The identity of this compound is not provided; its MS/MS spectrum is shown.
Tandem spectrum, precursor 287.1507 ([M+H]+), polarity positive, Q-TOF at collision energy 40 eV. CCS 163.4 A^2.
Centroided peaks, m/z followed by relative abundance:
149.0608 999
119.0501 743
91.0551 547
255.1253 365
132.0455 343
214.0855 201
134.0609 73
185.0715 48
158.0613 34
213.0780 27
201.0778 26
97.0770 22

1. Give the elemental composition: C15H18N4O2
2. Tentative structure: COCc1ccccc1C(=O)Nc1nnc2n1CCCC2
